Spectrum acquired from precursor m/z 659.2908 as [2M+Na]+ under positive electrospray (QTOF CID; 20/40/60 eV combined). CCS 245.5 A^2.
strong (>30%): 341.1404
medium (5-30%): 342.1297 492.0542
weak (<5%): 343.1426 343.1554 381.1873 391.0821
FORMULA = C16H22N4OS
PRECURSOR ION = C32H44N8NaO2S2+
FRAGMENTS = 341.1404 C16H22N4NaOS+
